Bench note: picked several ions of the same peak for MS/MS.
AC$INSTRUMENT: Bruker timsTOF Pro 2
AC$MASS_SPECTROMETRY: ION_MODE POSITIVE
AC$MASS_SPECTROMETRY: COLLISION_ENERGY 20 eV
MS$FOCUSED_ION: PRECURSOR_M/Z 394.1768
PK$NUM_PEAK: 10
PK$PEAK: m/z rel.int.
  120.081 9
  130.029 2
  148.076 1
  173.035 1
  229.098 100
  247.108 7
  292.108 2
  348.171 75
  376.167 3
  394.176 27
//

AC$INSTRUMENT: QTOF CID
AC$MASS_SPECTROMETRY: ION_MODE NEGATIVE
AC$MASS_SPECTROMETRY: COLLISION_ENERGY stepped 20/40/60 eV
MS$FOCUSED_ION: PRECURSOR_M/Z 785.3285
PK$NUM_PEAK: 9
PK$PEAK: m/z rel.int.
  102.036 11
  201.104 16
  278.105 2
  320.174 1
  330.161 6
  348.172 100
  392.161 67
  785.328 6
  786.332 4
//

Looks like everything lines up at 393.1695 from 394.1768 as [M+H]+; 393.1679 from 785.3285 as [2M-H]- neutral.
- Molecular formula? C22H23N3O4
- Peak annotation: from the [2M-H]- precursor, 392.161 C22H22N3O4-; 348.172 C21H22N3O2-; 330.161 C21H20N3O-; 201.104 C12H13N2O-; 102.036 C7H4N-
- Putative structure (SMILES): CC(C)Cn1nc(C(=O)Nc2cccc(C(C)C(=O)O)c2)c2ccccc2c1=O
